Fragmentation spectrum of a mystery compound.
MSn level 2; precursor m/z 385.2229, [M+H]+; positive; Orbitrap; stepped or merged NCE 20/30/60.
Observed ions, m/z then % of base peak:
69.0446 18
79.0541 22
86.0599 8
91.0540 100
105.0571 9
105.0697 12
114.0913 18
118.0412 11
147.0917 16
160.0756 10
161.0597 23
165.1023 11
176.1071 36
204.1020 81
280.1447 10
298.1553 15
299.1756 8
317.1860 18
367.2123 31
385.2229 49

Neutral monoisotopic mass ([M+H]+): 385.2229 - 1.0073 = 384.2156 Da
28 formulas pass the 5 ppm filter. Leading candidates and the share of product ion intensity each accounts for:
C16H29ClN8O +0.9 ppm, 100%
C15H29N8O2P +1.3 ppm, 100%
C21H28N4O3 -1.3 ppm, 100%
C14H25FN10O2 +2.7 ppm, 96%
C14H28N10OS -3.1 ppm, 98%
Tie-break: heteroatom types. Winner C21H28N4O3 (-1.3 ppm, RDBE 10); runner-up C16H29ClN8O needs more element kinds.
Subformula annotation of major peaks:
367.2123 C21H27N4O2+, loss of water (H2O)
317.1860 C18H25N2O3+, loss of C3H4N2
204.1020 C12H14NO2+, loss of C9H15N3O
176.1071 C11H14NO+, loss of C10H15N3O2
161.0597 C10H9O2+, loss of C11H20N4O
91.0540 C7H7+, loss of C14H22N4O3; benzyl/tropylium
79.0541 C6H7+, loss of C15H22N4O3
Substructures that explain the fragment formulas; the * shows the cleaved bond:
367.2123 *C1CC(Cn2cccn2)CC1NCc1ccc(C(=O)N2CCOCC2)cc1
317.1860 *CC1CC(O)C(NCc2ccc(C(=O)N3CCOCC3)cc2)C1
204.1020 *Cc1ccc(C(=O)N2CCOCC2)cc1
91.0540 *Cc1ccc(*)cc1
Match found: C21H28N4O3 / c1cc(CNC2CC(Cn3cccn3)CC2O)ccc1C(=O)N1CCOCC1
